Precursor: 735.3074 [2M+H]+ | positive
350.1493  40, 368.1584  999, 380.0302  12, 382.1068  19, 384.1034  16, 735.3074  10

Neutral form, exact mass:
367.1508
Formula:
C18H20F3N3O2
Assigned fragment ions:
368.1584 C18H21F3N3O2+
MS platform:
Bruker timsTOF Pro 2
Energy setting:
20 eV
Collision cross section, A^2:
253.9
